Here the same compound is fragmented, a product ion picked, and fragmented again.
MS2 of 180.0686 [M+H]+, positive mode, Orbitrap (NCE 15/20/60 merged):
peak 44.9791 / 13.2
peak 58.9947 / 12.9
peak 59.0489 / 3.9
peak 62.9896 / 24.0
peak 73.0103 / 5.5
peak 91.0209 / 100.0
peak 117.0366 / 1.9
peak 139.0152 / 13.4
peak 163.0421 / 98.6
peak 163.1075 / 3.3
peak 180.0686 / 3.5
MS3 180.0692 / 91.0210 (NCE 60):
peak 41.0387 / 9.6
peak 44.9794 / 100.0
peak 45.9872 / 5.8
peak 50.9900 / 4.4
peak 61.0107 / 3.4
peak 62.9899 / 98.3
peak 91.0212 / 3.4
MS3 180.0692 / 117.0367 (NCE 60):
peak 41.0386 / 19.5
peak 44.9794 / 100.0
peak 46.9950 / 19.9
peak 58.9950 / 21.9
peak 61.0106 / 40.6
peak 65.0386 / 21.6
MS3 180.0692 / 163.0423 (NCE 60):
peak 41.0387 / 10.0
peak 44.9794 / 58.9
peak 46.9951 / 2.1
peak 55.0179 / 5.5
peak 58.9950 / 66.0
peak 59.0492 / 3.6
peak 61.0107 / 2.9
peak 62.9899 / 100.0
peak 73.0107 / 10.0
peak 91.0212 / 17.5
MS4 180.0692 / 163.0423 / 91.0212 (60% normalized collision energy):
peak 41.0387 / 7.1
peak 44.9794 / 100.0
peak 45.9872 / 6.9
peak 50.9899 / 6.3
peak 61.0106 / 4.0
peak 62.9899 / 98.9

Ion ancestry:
C6H14NO3S+, minus C3H7NO2 gives C3H7OS+
C6H14NO3S+, minus CH5NO2 gives C5H9OS+
C6H14NO3S+, minus H3N gives C6H11O3S+, minus C3H4O2 gives C3H7OS+
{"formula": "C6H13NO3S", "class": "Carboxylic acids and derivatives / Amino acids, peptides, and analogues", "smiles": "NC(CSCCCO)C(=O)O", "name": "Fudosteine"}
